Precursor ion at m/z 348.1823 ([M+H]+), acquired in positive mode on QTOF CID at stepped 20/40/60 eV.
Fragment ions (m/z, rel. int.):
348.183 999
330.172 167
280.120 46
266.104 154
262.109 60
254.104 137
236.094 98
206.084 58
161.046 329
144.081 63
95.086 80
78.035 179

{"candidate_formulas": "C20H21N5O (+1.2 ppm), C11H28Cl2FN7 (-4.9 ppm), C13H26N5O4P (+8.0 ppm); 40 CHNOPSFCl formulas within 10 ppm", "formula": "C20H21N5O", "precursor_ion": "C20H22N5O+", "smiles": "Cn1nnc2c(C(=O)N3c4ccccc4C4(C)CCCCC34)ccnc21"}
